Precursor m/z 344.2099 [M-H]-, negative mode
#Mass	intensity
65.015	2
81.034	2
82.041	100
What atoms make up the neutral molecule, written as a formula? C18H27N5O2
Can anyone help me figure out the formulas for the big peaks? 82.041 C3H4N3-
Structure, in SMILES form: O=C(NCC1CC(=O)N(C2CC2)C1)Nc1ccnn1C1CCCCC1
Annotated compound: 1-(1-cyclohexyl-1H-pyrazol-5-yl)-3-[(1-cyclopropyl-5-oxopyrrolidin-3-yl)methyl]urea
Instrument: Bruker timsTOF Pro 2
Collision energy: 60 eV
Collision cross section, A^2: 191.6
